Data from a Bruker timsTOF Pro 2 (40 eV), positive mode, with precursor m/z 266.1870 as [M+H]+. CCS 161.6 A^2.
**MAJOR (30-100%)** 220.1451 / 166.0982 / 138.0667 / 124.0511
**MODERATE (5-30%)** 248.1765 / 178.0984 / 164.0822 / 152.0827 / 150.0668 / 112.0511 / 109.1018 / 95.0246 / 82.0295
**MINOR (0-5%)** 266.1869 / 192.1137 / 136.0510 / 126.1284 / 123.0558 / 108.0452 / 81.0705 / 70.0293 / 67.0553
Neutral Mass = 265.1790
Precursor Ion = C14H24N3O2+
Fragments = 220.1451 C12H18N3O+; 178.0984 C9H12N3O+; 166.0982 C8H12N3O+; 152.0827 C7H10N3O+; 150.0668 C7H8N3O+; 138.0667 C6H8N3O+; 124.0511 C5H6N3O+; 95.0246 C4H3N2O+
Neutral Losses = C2H6O (ethanol) to 220.1451
Formula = C14H23N3O2
Rdbe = 5
Groups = alcohol, aniline nitrogen, pyrimidine
Smiles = CCOc1ccnc(N2CCC(O)CC(C)(C)C2)n1
